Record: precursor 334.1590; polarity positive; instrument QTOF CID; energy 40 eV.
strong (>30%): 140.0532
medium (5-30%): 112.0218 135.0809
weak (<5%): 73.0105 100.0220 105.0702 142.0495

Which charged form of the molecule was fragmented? [M+H]+
Which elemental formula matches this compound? C17H23N3O2S
Precursor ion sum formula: C17H24N3O2S+
Fragmentation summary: 140.0532 C7H10NS+; 135.0809 C9H11O+; 112.0218 C5H6NS+
Index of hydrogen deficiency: 8
What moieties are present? methoxy; urea; benzene ring; thiazole
In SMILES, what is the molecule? CCC(NC(=O)NCCc1ccccc1OC)c1nc(C)cs1
